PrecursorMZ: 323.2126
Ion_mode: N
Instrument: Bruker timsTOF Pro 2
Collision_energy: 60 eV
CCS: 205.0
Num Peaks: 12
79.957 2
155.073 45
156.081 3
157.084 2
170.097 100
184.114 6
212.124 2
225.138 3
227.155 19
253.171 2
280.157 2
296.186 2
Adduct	[M-H]-
Neutral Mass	324.2202
Precursor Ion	C21H27N2O-
Formula	C21H28N2O
Name	2-cyclobutyl-1-[4-(7-ethyl-1H-indol-3-yl)piperidin-1-yl]ethan-1-one
Smiles	CCc1cccc2c(C3CCN(C(=O)CC4CCC4)CC3)c[nH]c12
